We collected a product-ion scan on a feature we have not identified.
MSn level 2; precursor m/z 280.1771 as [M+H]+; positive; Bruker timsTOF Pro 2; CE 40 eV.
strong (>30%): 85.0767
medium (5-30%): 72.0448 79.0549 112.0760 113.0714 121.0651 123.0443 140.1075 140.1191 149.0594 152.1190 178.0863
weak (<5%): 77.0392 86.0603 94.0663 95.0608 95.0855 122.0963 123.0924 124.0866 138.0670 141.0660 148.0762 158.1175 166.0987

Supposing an [M+H]+ ion, M works out to 280.1771 - 1.0073 = 279.1698 Da.
Neutral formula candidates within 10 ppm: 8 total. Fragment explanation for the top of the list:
C13H21N5O2 +1.1 ppm, 100%
C10H22FN5O3 -3.0 ppm, 76%
C8H22ClN9 +4.1 ppm, 87%
C11H20F3N5 +9.8 ppm, 74%
Top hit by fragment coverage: C13H21N5O2 [+1.1 ppm, RDBE 6]
Candidate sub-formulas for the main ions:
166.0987 C8H12N3O+, loss of C5H10N2O
152.1190 C8H14N3+, loss of C5H8N2O2
140.1191 C7H14N3+, loss of C6H8N2O2
123.0924 C7H11N2+, loss of C6H11N3O2
113.0714 C5H9N2O+, loss of C8H13N3O
85.0767 C4H9N2+, loss of C9H13N3O2
72.0448 C3H6NO+, loss of C10H16N4O
Best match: CCn1nc(C)c(NC(=O)CN2CCNCC2=O)c1C [C13H21N5O2]
